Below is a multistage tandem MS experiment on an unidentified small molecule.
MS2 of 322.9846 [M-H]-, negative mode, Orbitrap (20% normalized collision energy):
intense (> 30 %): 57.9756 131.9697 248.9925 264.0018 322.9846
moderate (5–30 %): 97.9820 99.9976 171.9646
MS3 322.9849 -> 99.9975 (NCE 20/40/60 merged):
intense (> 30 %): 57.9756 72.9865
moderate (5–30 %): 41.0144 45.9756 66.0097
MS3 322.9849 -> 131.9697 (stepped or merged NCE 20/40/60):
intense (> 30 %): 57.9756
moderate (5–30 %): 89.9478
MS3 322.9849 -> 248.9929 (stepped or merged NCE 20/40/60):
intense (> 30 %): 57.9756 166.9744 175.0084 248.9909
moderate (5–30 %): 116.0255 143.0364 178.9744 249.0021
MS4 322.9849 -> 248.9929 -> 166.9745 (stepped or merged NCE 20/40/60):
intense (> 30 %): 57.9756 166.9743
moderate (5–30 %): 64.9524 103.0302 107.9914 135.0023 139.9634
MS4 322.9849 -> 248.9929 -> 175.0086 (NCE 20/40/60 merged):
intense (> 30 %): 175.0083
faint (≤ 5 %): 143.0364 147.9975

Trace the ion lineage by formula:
C10H7N6OS3- -(C8H5N3OS2)-> C2H2N3S-
C10H7N6OS3- -(C8H5N3OS)-> C2H2N3S2-
Formula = C10H8N6OS3
Smiles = Nc1nnc(SCC(=O)Nc2cccc3nsnc23)s1
Name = 2-[(5-amino-1,3,4-thiadiazol-2-yl)sulfanyl]-N-(2,1,3-benzothiadiazol-4-yl)acetamide
